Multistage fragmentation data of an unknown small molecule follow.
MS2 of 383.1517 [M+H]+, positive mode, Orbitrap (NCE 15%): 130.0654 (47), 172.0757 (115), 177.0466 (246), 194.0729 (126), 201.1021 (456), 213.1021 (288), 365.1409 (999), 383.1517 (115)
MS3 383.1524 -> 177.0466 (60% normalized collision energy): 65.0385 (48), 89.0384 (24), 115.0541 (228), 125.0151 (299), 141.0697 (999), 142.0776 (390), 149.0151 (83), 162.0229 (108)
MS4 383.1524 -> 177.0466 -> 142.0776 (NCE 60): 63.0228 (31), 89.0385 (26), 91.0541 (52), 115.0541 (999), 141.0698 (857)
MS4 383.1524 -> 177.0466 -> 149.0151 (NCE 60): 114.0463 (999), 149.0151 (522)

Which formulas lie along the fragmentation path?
C22H24ClN2O2+ -(C11H14N2O2)-> C11H10Cl+ -(Cl)-> C11H10+
C22H24ClN2O2+ -(C11H14N2O2)-> C11H10Cl+ -(C2H4)-> C9H6Cl+
1. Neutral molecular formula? C22H23ClN2O2
2. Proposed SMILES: O=C(CCc1c[nH]c2ccccc12)N1CCC(O)(c2ccc(Cl)cc2)CC1
